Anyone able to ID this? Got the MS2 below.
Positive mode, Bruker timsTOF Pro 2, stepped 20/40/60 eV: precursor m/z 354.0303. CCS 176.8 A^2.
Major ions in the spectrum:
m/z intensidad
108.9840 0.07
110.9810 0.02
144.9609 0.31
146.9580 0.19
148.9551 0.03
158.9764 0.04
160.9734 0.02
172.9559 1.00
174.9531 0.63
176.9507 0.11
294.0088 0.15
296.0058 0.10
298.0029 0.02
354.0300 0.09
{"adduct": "[M+H]+", "neutral_mass": "353.0222", "precursor_ion": "C16H14Cl2NO4+", "fragments": "294.0088 C14H10Cl2NO2+; 172.9559 C7H3Cl2O+; 144.9609 C6H3Cl2+; 108.9840 C6H2Cl+", "formula": "C16H13Cl2NO4", "rdbe": "10", "groups": "ester; amide; methoxy; benzene ring; aryl chloride", "smiles": "COC(=O)COc1cccc(NC(=O)c2cc(Cl)ccc2Cl)c1"}
